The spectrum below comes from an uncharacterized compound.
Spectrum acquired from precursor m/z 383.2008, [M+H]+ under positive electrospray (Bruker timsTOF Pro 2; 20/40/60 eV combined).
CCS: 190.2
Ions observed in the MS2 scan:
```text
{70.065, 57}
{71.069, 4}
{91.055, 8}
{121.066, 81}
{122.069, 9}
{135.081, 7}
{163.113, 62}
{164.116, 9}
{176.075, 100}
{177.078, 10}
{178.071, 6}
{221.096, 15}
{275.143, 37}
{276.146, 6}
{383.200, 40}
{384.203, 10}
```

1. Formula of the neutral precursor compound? C19H30N2O4S
2. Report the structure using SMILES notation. CCCS(=O)(=O)N1CCCC1C(=O)NCC(C)(C)c1ccc(OC)cc1
